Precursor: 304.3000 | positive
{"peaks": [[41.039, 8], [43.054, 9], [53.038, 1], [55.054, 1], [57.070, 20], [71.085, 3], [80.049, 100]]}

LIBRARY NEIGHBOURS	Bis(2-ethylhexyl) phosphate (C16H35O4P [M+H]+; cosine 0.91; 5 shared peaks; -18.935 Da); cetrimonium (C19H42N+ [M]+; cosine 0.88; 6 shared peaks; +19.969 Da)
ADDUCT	[M]+
FORMULA	C21H38N+
PRECURSOR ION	C21H38N+
DIAGNOSTIC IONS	57.070 = butyl cation
CLASS	Organoheterocyclic compounds > Pyridines and derivatives > Pyridinium derivatives
GROUPS	pyridine, long alkyl chain
SMILES	CCCCCCCCCCCCCCCC[n+]1ccccc1
NAME	Cetylpyridinium
INSTRUMENT	Orbitrap ID-X
COLLISION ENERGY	NCE 60
